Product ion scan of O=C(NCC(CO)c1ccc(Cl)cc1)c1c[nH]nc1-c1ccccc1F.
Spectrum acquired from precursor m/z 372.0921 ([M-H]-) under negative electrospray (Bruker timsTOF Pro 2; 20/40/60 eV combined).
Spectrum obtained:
372.0922[100%] = C19H16ClFN3O2-
184.0516[75%] = C10H6N3O-
161.0522[46%] = C9H6FN2-
156.0456[8%] = C10H6NO-
196.0520[7%] = C11H6N3O-
141.0460[7%] = C9H5N2-
352.0873[7%] = C19H15ClN3O2-
204.0580[6%] = C10H7FN3O-
168.0332[3%]
